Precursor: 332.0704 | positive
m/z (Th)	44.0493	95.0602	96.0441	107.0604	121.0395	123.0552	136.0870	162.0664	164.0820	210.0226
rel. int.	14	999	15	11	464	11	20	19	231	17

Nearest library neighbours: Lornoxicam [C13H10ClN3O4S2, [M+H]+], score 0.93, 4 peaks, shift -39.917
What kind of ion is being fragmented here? [M+H]+
Neutral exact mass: 331.0627
Formulas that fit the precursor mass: C15H13N3O4S (+1.3 ppm), C9H19Cl2N5O2S (-1.6 ppm), C16H6FN7O (+4.0 ppm), C12H12ClF2N5O2 (-4.9 ppm); 42 CHNOPSFCl formulas within 5 ppm
Write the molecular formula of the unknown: C15H13N3O4S
What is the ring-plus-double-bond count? 11
Instrument: Orbitrap ID-X
Energy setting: NCE 30
